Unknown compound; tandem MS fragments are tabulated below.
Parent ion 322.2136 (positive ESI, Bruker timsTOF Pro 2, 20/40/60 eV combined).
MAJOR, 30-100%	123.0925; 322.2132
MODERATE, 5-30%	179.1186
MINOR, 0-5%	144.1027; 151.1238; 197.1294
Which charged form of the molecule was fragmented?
[M+H]+
Best-fit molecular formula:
C17H27N3O3
Inferred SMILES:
Cc1nn(C)c(C)c1CC(C)C(=O)N(CC(C)C(=O)O)C1CC1
